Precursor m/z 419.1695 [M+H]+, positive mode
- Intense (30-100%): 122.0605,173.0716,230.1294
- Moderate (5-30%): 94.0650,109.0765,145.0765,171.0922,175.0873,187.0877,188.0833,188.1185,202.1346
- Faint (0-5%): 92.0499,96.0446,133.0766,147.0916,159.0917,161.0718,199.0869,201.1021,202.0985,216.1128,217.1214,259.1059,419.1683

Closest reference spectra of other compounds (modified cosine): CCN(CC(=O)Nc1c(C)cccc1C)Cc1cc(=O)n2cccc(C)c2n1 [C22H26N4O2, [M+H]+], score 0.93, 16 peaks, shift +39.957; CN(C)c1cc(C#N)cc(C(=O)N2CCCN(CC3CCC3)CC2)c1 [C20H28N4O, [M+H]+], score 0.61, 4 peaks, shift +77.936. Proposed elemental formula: C21H21F3N4O2. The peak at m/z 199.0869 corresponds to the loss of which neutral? C9H11F3N2O. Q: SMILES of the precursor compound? O=c1cc(CN(CC)CC(=O)Nc2ccccc2C(F)(F)F)nc2ccc(C)cn12. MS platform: Bruker timsTOF Pro 2. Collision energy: 40 eV. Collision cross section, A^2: 196.4.
